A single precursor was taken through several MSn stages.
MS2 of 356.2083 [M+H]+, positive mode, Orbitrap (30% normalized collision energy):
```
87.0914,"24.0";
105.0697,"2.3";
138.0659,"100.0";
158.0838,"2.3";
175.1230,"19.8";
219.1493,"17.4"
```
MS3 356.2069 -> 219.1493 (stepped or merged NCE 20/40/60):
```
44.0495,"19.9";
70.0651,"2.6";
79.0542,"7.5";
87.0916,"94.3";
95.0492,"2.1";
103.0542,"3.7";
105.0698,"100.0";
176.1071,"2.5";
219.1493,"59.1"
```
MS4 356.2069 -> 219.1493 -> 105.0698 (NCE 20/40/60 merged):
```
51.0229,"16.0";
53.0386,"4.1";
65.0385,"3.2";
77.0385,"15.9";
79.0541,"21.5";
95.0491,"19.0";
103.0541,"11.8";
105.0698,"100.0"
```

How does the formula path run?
C19H26N5O2+ -(C6H7N3O)-> C13H19N2O+ -(C5H10N2O)-> C8H9+
formula	C19H25N5O2
smiles	Cc1ccc(CC(=O)N2CCN(C(=O)Nc3cc(C)nn3C)CC2)cc1
